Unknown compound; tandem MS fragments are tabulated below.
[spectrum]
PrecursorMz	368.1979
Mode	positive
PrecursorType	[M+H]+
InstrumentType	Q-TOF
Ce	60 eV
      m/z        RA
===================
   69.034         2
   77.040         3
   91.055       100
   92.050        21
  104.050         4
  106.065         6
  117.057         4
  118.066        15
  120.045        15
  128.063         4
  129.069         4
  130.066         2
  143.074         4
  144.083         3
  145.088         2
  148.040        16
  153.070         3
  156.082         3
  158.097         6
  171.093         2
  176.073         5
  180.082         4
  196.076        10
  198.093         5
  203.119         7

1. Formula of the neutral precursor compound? C21H25N3O3
2. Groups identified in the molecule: amide; tertiary amine; benzene ring
3. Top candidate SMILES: CCOc1ccccc1NC(=O)C(c1ccccc1)N1CC(C)(C(N)=O)C1
